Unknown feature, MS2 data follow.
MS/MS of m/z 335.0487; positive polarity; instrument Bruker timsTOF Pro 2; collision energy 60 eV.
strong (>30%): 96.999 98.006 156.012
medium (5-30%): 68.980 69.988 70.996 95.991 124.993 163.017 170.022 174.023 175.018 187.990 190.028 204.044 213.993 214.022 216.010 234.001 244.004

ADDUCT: [M+H]+
NEUTRAL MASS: 334.0399
PRECURSOR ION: C13H11F4N2O2S+
FORMULA: C13H10F4N2O2S
RDBE: 8
GROUPS: amide, methoxy, benzene ring, thiazole, trifluoromethyl, aryl fluoride
SMILES: COCc1nc(C(=O)Nc2cc(C(F)(F)F)ccc2F)cs1
